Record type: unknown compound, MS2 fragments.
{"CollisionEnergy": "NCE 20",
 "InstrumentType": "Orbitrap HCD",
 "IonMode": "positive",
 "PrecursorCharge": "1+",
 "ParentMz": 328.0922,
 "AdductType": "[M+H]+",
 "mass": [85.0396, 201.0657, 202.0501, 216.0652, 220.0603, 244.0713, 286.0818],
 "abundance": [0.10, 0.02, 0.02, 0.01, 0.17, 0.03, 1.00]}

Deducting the [M+H]+ adduct from the precursor gives 328.0922 - 1.0073 = 327.0849 Da.
5 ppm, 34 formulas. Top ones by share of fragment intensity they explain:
C11H14ClN7O3 +0.8 ppm, 100%
C10H14N7O4P +1.3 ppm, 100%
C16H13N3O5 -1.8 ppm, 100%
C10H18ClN3O7 +4.9 ppm, 100%
Candidate C16H13N3O5 preferred (-1.8 ppm, RDBE 12); candidates such as C11H14ClN7O3 achieve the same coverage only with more heteroatom kinds.
Peak-by-peak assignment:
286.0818 C14H12N3O4+, loss of ketene (C2H2O)
85.0396 C3H5N2O+, loss of C13H9NO4
Substructures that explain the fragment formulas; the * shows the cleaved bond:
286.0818 *Oc1c(C(=O)c2nnc(C)o2)c(=O)n(C)c2ccccc12
85.0396 *c1nnc(C)o1
These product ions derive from n1nc(C(=O)c2c(OC(C)=O)c3ccccc3n(C)c2=O)oc1C, molecular formula C16H13N3O5.
